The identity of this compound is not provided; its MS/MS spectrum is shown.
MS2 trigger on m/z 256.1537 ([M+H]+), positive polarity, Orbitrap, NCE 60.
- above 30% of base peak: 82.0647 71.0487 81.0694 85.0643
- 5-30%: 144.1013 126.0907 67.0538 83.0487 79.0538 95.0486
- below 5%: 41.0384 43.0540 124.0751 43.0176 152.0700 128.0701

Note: [M+H]+ assumed; M = 256.1537 - 1.0073 = 255.1464 Da.
5 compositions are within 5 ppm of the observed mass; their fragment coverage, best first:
C13H21NO4 -2.5 ppm, 100%
C14H22FNS +2.8 ppm, 50%
C7H22N5O3P +1.6 ppm, 41%
C11H23F2NOS -1.6 ppm, 32%
m/z 71.0487 cannot arise from C14H22FNS, but from C13H21NO4 it is readily C4H7O+.
C13H21NO4 accounts for the largest share of fragment intensity and is selected (-2.5 ppm, RDBE 4).
How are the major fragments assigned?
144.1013 C7H14NO2+, loss of C6H8O2
126.0907 C7H12NO+, loss of C6H10O3
85.0643 C5H9O+, loss of C8H13NO3
83.0487 C5H7O+, loss of C8H15NO3
82.0647 C5H8N+, loss of C8H14O4
81.0694 C6H9+, loss of C7H13NO4
79.0538 C6H7+, loss of C7H15NO4
71.0487 C4H7O+, loss of C9H15NO3
67.0538 C5H7+, loss of C8H15NO4
Parts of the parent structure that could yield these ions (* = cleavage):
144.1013 *N1CCC(CC(=O)O)CC1
85.0643 *CC1CCCO1
83.0487 *CC1CCCO1
82.0647 *C1CCN(*)CC1
Name: 2-{1-[2-(oxolan-2-yl)acetyl]piperidin-4-yl}acetic acid; Formula: C13H21NO4; SMILES: O=C(O)CC1CCN(C(=O)CC2CCCO2)CC1
